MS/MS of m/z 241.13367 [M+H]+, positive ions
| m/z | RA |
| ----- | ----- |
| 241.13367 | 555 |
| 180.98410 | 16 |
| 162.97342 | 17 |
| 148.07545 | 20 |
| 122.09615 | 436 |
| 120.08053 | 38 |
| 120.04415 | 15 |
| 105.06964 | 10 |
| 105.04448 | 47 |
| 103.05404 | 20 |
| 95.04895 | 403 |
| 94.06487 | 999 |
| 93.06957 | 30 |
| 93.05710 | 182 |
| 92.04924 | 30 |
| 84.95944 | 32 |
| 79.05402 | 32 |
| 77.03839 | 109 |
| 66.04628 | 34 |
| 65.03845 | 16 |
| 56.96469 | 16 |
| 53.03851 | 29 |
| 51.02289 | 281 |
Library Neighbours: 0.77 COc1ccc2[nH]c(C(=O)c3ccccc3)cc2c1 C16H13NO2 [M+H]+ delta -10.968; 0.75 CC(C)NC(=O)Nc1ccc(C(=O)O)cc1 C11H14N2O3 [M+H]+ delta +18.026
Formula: C15H16N2O
Diagnostic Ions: 77.03839 = phenyl
Smiles: CCc1ccc(NC(=O)Nc2ccccc2)cc1
Name: INH14
Instrument: Orbitrap ID-X, MSn scans merged into one pseudo-MS2
Collision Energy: NCE 20/30/40/60 merged
